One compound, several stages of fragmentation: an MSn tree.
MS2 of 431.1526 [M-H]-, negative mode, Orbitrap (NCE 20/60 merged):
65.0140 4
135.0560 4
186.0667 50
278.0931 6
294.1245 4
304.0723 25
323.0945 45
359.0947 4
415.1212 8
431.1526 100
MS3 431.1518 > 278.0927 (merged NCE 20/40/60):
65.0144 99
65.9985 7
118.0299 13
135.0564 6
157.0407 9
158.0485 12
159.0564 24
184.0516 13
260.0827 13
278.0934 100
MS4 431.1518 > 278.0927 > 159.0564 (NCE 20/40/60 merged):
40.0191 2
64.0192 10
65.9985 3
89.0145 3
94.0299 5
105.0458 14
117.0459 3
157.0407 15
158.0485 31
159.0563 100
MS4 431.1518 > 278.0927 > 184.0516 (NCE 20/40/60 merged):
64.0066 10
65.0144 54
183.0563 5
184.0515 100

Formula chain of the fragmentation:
C24H20FN4O3- -(C8H8FNO)-> C16H12N3O2- -(C7H5NO)-> C9H7N2O-
C24H20FN4O3- -(C8H8FNO)-> C16H12N3O2- -(C6H6O)-> C10H6N3O-
{"formula": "C24H21FN4O3", "smiles": "COc1ccc(C2C3=C(CCCC3=O)Nc3c(C(=O)Nc4ccc(F)cc4)cnn32)cc1", "name": "N-(4-FLUOROPHENYL)-9-(4-METHOXYPHENYL)-8-OXO-4H,5H,6H,7H,8H,9H-PYRAZOLO[3,2-B]QUINAZOLINE-3-CARBOXAMIDE"}
